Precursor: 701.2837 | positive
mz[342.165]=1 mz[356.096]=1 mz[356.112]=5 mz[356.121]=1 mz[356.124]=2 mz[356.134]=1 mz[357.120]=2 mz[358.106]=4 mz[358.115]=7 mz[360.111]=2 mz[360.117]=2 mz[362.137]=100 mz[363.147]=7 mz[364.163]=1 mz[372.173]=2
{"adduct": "[2M+Na]+", "formula": "C20H21NO4", "instrument": "Bruker timsTOF Pro 2", "collision_energy": "20 eV", "ccs": "260.1"}
